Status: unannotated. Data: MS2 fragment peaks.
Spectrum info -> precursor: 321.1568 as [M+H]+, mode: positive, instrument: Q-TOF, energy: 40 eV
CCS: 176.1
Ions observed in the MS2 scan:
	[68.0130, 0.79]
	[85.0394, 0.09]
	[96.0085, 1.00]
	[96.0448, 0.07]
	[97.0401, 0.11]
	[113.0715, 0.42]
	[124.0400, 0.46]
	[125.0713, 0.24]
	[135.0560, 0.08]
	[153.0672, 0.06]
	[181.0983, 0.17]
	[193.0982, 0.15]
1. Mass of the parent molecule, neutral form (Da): 320.1485
2. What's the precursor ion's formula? C15H21N4O4+
3. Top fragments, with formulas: 124.0400 C6H6NO2+, 96.0085 C4H2NO2+, 68.0130 C3H2NO+
4. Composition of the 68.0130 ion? C3H2NO+
5. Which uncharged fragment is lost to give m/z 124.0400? C9H15N3O2
6. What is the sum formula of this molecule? C15H20N4O4
7. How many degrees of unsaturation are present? 8
8. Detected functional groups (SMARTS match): amide, pyrazole
9. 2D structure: n1cc(OC2COCC2NC(=O)c2conc2CC)cn1CC
